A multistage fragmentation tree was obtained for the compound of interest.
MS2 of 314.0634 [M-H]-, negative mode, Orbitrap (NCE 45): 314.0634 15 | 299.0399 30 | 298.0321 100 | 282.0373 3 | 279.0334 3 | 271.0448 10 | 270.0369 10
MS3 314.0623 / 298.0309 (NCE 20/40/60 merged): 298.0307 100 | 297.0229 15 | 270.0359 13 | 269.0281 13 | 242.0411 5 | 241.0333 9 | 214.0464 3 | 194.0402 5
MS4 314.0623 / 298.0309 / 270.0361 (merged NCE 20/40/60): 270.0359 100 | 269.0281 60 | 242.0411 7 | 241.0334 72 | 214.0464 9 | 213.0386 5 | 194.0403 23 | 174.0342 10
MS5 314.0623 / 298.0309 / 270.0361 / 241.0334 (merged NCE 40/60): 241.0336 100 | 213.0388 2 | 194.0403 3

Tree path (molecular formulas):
C17H10F2NO3-, minus CH4 gives C16H6F2NO3-, minus CO gives C15H6F2NO2-, minus CHO gives C14H5F2NO-
{"formula": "C17H11F2NO3", "smiles": "COc1ccc(C(=O)c2c[nH]c3cc(F)c(F)cc3c2=O)cc1"}
